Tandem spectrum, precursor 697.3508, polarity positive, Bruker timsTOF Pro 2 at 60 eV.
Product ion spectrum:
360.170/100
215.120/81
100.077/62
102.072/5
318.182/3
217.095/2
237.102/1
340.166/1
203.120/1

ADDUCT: [2M+Na]+
FORMULA: C17H24FN3O3
RDBE: 7
SMILES: C1COCCN1C(=O)C1CC(F)CN1Cc1noc2c1CCCC2
NAME: 3-{[(2S,4R)-4-fluoro-2-(morpholine-4-carbonyl)pyrrolidin-1-yl]methyl}-4,5,6,7-tetrahydro-1,2-benzoxazole
